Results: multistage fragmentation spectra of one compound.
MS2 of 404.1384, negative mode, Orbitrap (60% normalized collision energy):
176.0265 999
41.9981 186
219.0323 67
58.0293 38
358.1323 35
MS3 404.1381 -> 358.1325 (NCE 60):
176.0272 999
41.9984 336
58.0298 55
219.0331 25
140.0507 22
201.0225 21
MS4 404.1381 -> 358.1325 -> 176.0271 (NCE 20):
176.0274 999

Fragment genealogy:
C20H23ClN3O4- -(CH2O2)-> C19H21ClN3O2- -(C9H14N2O2)-> C10H7ClN-
Question: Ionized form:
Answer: [M+HCOO]-
Question: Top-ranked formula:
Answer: C19H22ClN3O2
Question: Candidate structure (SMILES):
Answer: CC(=O)NC1CCC(NC(=O)c2cc(-c3ccc(Cl)cc3)c[nH]2)CC1
